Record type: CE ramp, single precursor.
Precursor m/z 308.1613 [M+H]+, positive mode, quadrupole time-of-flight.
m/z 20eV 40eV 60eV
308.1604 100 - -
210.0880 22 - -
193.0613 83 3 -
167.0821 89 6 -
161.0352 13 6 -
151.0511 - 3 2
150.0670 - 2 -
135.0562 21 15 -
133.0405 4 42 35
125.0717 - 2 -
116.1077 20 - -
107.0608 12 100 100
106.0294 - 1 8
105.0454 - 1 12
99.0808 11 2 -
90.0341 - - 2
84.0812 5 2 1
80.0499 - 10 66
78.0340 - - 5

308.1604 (C15H22N3O4+) is most intense at low collision energy but is overtaken by 107.0608 (C6H7N2+) at high collision energy.
What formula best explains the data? C15H21N3O4. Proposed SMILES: C1CC(COC)(NC(=O)Nc2cccc(CC(=O)OC)n2)C1. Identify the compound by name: methyl 2-[6-({[1-(methoxymethyl)cyclobutyl]carbamoyl}amino)pyridin-2-yl]acetate.
